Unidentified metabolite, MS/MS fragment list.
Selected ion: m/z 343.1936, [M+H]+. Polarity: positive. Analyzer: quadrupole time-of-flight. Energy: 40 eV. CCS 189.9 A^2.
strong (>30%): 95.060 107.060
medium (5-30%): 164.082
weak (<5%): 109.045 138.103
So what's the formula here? C19H23FN4O. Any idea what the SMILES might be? CN(CCc1cnccn1)C(=O)NC1CCC(c2cccc(F)c2)C1.
